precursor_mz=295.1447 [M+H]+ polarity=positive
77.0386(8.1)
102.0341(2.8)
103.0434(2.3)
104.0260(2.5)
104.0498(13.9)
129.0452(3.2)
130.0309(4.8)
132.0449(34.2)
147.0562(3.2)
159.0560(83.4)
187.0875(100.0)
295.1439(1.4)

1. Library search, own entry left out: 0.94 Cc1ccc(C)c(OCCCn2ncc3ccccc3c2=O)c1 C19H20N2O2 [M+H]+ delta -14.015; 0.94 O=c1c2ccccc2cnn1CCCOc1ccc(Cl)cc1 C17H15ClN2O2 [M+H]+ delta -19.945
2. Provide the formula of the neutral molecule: C18H18N2O2
3. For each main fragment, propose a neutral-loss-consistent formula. 187.0875 C11H11N2O+, 159.0560 C9H7N2O+, 147.0562 C8H7N2O+, 130.0309 C8H4NO+, 129.0452 C8H5N2+, 77.0386 C6H5+
4. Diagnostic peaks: 77.0386 = phenyl
5. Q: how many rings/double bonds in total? 11
6. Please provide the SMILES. Cc1cccc(OCCCn2ncc3ccccc3c2=O)c1
7. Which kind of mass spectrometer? Bruker timsTOF Pro 2
8. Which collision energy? 20/40/60 eV combined
9. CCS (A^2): 168.7
